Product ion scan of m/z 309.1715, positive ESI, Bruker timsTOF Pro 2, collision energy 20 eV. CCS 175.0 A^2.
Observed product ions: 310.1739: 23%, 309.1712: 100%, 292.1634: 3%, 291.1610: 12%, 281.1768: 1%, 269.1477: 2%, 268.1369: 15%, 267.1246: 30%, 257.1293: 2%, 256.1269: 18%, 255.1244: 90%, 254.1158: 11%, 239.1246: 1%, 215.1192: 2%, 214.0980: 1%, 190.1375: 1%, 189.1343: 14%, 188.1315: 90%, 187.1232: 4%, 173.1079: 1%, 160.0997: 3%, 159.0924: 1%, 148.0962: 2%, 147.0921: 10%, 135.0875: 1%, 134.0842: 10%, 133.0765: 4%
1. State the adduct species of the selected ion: [M+H]+
2. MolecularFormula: C18H20N4O
3. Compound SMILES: n1ccc(C(=O)N2CCN(CC3CC3)c3ccccc32)nc1C
